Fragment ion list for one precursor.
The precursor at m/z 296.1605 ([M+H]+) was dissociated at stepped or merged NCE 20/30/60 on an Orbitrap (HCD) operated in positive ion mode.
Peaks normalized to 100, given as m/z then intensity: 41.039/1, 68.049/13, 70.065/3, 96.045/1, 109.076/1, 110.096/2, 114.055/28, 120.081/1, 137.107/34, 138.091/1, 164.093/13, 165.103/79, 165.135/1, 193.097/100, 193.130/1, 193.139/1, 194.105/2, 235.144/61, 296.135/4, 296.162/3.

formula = C14H21N3O4
smiles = CC(CC12CCCN1C(=O)C1CCCN1C2=O)OC(N)=O
